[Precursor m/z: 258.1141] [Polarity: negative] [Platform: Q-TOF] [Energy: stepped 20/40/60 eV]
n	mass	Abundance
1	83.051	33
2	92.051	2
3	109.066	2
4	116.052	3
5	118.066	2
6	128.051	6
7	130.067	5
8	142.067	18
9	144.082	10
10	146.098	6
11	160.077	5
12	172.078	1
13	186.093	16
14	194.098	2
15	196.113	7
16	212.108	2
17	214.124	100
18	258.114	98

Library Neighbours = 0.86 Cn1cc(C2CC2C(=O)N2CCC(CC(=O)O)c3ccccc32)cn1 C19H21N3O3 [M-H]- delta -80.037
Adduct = [M-H]-
Candidate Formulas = C7H19ClFN5O2 (+0.9 ppm), C15H17NO3 (+2.1 ppm), C10H18ClN5O (+5.4 ppm), C9H18N5O2P (+6.0 ppm), C10H17F4NO2 (+7.1 ppm); 13 CHNOPSFCl formulas within 10 ppm
Formula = C15H17NO3
Fragments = 214.124 C14H16NO-; 186.093 C12H12NO-; 144.082 C10H10N-; 142.067 C10H8N-; 83.051 C5H7O-
Smiles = O=C(O)CC1CCN(C(=O)C2CC2)c2ccccc21
